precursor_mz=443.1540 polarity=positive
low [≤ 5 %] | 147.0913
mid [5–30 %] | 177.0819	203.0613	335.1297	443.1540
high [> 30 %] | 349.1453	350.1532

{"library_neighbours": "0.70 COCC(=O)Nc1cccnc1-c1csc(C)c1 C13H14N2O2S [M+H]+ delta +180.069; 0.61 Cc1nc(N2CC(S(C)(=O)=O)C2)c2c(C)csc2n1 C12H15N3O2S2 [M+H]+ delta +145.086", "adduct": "[M+H]+", "formula": "C22H23FN4O3S", "precursor_ion": "C22H24FN4O3S+", "fragments": "349.1453 C20H18FN4O+, 335.1297 C19H16FN4O+, 203.0613 C11H8FN2O+, 177.0819 C10H10FN2+, 147.0913 C9H11N2+", "groups": "amide, aniline nitrogen, sulfonamide, benzene ring, pyrazole, aryl fluoride", "smiles": "CCS(=O)(=O)N1CCCc2cc(NC(=O)c3cc(-c4ccc(F)cc4)nn3C)ccc21", "instrument": "Orbitrap ID-X", "collision_energy": "30% (normalized)"}
